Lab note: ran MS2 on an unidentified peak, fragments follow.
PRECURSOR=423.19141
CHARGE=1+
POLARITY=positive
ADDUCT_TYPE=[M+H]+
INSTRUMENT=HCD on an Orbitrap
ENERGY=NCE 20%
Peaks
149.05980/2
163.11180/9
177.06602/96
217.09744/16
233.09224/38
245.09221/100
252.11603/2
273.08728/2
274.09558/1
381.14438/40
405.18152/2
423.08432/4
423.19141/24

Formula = C24H26N2O5
Smiles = COc1ccc(NC(=O)c2ccco2)cc1NC(=O)COc1cc(C)ccc1C(C)C
